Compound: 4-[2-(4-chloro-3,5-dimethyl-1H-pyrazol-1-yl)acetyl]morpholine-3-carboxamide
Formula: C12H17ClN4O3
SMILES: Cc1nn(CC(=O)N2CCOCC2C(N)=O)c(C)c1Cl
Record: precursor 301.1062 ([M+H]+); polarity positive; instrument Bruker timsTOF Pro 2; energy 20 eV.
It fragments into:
    MZ:256.0857 i:100
    MZ:301.1075 i:18
    MZ:284.0812 i:15
    MZ:143.0375 i:10
